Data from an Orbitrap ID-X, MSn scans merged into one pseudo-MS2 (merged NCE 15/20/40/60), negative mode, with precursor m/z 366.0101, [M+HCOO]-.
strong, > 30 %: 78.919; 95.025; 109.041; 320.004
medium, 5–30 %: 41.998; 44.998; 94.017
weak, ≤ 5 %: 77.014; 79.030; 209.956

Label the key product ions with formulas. 320.004 C13H11BrN3O2-, 109.041 C5H5N2O-, 78.919 Br-. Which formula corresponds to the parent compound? C13H12BrN3O2. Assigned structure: COc1ncc(C(=O)NCc2cccc(Br)c2)cn1. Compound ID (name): N-[(3-BROMOPHENYL)METHYL]-2-METHOXYPYRIMIDINE-5-CARBOXAMIDE.
